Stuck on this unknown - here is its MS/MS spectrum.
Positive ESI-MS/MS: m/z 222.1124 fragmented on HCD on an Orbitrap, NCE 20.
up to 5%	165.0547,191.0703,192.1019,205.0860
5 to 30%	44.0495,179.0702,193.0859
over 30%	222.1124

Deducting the [M+H]+ adduct from the precursor gives 222.1124 - 1.0073 = 221.1051 Da.
Candidates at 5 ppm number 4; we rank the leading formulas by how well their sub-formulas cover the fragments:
C12H15NO3 -0.3 ppm, 100%
C10H17F2NS +0.7 ppm, 97%
C7H16ClN5O +3.6 ppm, 96%
Only C12H15NO3 explains m/z 192.1019, assigning it to C11H14NO2+; C10H17F2NS does not.
Most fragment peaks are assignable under C12H15NO3, so it is kept (-0.3 ppm, RDBE 6).
Fragment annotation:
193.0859 C11H13O3+, loss of CH3N
179.0702 C10H11O3+, loss of C2H5N
44.0495 C2H6N+, loss of C10H10O3
Structural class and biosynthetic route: Alkaloids / Tyrosine alkaloids / Amarylidaceae alkaloids
Taxa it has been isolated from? Corydalis ophiocarpa, Corydalis ochotensis, among others
Final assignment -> Hydrocotarnine, C12H15NO3, COc1c2c(cc3c1OCO3)CCN(C)C2
